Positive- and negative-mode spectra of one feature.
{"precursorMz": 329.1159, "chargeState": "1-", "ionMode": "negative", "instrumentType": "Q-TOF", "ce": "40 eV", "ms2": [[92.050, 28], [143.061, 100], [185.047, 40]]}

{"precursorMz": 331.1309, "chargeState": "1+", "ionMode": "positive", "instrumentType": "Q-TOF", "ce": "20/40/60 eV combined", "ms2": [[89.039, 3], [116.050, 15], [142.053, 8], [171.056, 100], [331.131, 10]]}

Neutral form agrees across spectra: 330.1232 from 329.1159 as [M-H]-, 330.1236 from 331.1309 as [M+H]+.
What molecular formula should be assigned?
C18H14N6O
For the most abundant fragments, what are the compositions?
from the [M-H]- precursor, 185.047 C9H5N4O-, 143.061 C9H7N2-, 92.050 C6H6N-
Candidate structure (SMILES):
O=C(Nc1cccc(-c2nnc[nH]2)c1)c1ccn(-c2ccccc2)n1
